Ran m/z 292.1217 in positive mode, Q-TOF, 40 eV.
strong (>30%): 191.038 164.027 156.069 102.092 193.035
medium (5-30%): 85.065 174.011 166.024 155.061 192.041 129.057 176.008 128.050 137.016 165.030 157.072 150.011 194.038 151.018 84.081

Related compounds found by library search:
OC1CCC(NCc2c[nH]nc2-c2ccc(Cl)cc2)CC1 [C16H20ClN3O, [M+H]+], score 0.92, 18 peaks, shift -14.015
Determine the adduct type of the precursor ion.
[M+H]+
Possible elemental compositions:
C12H19ClFN3O2 (-1.9 ppm), C15H18ClN3O (+2.0 ppm), C9H20ClF2N3O3 (-5.8 ppm); 30 CHNOPSFCl formulas within 10 ppm
What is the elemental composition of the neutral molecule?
C15H18ClN3O
Canonical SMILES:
Clc1ccc(-c2n[nH]cc2CNCC2CCCO2)cc1
